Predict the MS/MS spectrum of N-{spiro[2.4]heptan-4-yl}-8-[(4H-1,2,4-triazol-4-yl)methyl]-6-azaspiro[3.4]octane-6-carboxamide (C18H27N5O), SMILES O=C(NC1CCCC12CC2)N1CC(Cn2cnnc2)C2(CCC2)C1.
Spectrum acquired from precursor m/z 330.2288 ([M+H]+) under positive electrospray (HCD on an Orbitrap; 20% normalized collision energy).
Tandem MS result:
Intense [> 30 %]: 167.1181 [C9H15N2O+], 236.1509 [C11H18N5O+], 330.2291 [C18H28N5O+]
Moderate [5–30 %]: 95.0856 [C7H11+], 124.1122 [C8H14N+], 261.1965 [C16H25N2O+]
Faint [≤ 5 %]: 123.0918 [C7H11N2+]
